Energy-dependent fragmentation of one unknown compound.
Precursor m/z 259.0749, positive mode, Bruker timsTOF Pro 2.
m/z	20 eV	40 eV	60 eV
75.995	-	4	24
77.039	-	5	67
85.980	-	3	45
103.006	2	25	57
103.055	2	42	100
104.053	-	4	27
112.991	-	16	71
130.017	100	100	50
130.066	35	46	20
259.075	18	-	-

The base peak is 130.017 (C4H5ClN3+) when the collision energy is low and 103.055 (C8H7+) when it is high.
1. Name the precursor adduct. [M+H]+
2. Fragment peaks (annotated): 130.066 C9H8N+; 130.017 C4H5ClN3+; 112.991 C4H2ClN2+; 103.055 C8H7+; 77.039 C6H5+
3. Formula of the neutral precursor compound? C13H11ClN4
4. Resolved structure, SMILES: CC(Nc1ncc(Cl)cn1)c1ccc(C#N)cc1
